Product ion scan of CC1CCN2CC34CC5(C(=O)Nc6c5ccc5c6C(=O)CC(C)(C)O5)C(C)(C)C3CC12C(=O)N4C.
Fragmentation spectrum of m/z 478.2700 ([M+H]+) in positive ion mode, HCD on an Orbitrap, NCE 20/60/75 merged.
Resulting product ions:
Strong [over 30%] | 176.1436 [C12H18N+]	478.2703 [C28H36N3O4+]
Medium [5 to 30%] | 152.1431 [C10H18N+]	188.0341 [C10H6NO3+]	188.1434 [C13H18N+]	206.0448	244.0970 [C14H14NO3+]	450.2752 [C27H36N3O3+]
